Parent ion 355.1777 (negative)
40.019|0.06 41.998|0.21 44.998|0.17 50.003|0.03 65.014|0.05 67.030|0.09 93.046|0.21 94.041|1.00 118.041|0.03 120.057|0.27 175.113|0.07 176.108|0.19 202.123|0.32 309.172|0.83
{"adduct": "[M+HCOO]-", "formula": "C18H22N4O", "fragments": "309.172 C18H21N4O-, 202.123 C13H16NO-, 120.057 C6H6N3-, 94.041 C4H4N3-, 41.998 CNO-", "diagnostic_ions": "41.998 = cyanate", "smiles": "CC(C)(C)c1ccc(C(=O)N2CC(Nc3ccncn3)C2)cc1", "name": "N-[1-(4-tert-butylbenzoyl)azetidin-3-yl]pyrimidin-4-amine", "instrument": "Orbitrap ID-X, MSn scans merged into one pseudo-MS2", "collision_energy": "NCE 15/20/40/60 merged"}
